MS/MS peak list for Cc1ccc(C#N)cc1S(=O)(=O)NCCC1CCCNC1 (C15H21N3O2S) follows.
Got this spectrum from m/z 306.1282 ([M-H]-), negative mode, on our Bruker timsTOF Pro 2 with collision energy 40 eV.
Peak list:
**s (> 30 %)** 116.0499 131.0614 162.0019 180.0122 242.1673 306.1293
**m (5–30 %)** 132.0472 141.0455
